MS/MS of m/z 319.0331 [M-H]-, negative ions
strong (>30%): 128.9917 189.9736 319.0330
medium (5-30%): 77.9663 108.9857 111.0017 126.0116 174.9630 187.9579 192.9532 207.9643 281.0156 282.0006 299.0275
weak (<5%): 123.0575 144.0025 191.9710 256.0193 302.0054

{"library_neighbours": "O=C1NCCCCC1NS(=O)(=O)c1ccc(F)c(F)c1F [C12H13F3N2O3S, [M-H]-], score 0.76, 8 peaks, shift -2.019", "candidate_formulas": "C12H14ClFN2O3S (+1.9 ppm), C18H6F2N2O2 (+2.0 ppm), C8H12F4N4OS2 (+4.7 ppm), C15H13ClN2O2S (+5.5 ppm); 95 CHNOPSFCl formulas within 10 ppm", "formula": "C12H14ClFN2O3S", "fragments": "282.0006 C12H9ClNO3S-; 207.9643 C6H4ClFNO2S-; 189.9736 C6H5ClNO2S-; 174.9630 C6H4ClO2S-; 128.9917 C6H3ClF-", "groups": "amide, sulfonamide, benzene ring, aryl fluoride, aryl chloride", "smiles": "NC(=O)CC1(CNS(=O)(=O)c2ccc(Cl)cc2F)CC1", "instrument": "Bruker timsTOF Pro 2", "collision_energy": "stepped 20/40/60 eV", "ccs": "168.0"}
